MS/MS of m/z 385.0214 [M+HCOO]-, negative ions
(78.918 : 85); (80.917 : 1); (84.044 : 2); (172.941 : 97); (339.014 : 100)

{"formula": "C14H14BrFN2O2", "diagnostic_ions": "78.918 = bromide", "smiles": "O=C(NC1CN(C(=O)c2cccc(Br)c2F)C1)C1CC1", "instrument": "Bruker timsTOF Pro 2", "collision_energy": "stepped 20/40/60 eV", "ccs": "193.9"}
